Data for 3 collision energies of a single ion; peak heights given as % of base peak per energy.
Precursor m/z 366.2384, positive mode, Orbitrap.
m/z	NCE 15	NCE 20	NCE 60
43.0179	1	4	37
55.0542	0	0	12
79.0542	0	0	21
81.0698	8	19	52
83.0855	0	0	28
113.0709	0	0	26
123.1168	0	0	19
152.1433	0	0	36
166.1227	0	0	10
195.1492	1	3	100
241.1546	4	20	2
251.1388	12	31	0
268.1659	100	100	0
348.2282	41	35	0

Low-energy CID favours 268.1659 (C13H22N3O3+), whereas high-energy CID favours 195.1492 (C11H19N2O+).
{"adduct": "[M+H]+", "formula": "C19H31N3O4", "smiles": "CC1CC(C)(C)CC2(C1)NC(=O)N(CC(=O)NC(C)(CO)C1CC1)C2=O"}
